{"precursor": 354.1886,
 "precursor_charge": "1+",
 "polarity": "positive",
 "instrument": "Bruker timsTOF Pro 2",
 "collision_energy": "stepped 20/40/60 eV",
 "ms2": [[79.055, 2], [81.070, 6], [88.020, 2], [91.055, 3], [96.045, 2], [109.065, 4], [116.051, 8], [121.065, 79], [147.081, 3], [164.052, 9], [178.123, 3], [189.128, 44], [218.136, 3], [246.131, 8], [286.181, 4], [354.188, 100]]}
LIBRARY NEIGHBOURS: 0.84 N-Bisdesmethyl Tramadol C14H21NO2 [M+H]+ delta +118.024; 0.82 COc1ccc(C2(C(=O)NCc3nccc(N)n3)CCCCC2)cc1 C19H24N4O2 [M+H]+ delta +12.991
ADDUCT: [M+H]+
NEUTRAL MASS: 353.1803
CANDIDATE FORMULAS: C19H25F2NO3 (+3.0 ppm), C14H28FN3O4S (+8.1 ppm), C11H27N7O4S (-9.1 ppm); 37 CHNOPSFCl formulas within 10 ppm
FORMULA: C19H25F2NO3
FRAGMENTS: 246.131 C12H18F2NO2+; 218.136 C11H18F2NO+; 164.052 C6H8F2NO2+; 121.065 C8H9O+; 116.051 C5H7FNO+; 81.070 C6H9+
SMILES: COc1ccc(C2(C(=O)N3CCC(OC(F)F)C3)CCCCC2)cc1
